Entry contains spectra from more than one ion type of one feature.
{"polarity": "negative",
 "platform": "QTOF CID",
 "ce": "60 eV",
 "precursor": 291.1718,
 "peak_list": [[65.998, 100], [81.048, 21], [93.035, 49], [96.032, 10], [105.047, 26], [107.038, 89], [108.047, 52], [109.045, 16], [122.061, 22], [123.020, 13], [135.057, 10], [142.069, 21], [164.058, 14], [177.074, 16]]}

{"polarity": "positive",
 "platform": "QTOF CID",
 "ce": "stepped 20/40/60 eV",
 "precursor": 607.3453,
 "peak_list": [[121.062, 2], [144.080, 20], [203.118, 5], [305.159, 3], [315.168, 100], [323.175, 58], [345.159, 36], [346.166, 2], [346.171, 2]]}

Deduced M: 292.1791 from 291.1718 as [M-H]-; 292.1780 from 607.3453 as [2M+Na]+.
{"formula": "C16H24N2O3", "fragments": "from the [M-H]- precursor, 108.047 C6H6NO-; 107.038 C6H5NO-; 105.047 C6H5N2-; 93.035 C6H5O-; 65.998 C3NO-", "smiles": "Cc1noc(C2CC2)c1C(=O)NCC(O)C1CCCCC1"}
